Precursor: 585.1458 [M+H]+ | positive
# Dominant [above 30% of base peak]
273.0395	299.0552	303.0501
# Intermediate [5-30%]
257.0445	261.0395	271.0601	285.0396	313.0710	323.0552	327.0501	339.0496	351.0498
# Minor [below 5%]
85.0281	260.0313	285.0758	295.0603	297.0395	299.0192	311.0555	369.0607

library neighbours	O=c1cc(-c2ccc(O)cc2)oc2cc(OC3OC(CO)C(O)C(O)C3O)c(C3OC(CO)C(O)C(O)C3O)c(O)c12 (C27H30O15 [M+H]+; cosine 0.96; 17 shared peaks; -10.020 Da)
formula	C25H28O16
fragments	351.0498 C19H11O7+, 339.0496 C18H11O7+, 327.0501 C17H11O7+, 303.0501 C15H11O7+, 299.0552 C16H11O6+, 285.0396 C15H9O6+, 273.0395 C14H9O6+, 257.0445 C14H9O5+
smiles	O=c1c2cc(OC3OC(CO)C(O)C(O)C3O)c(O)cc2oc2cc(O)c(C3OC(CO)C(O)C(O)C3O)c(O)c12
name	Neomangiferin
main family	Gentianaceae
instrument	Orbitrap ID-X
collision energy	60% (normalized)
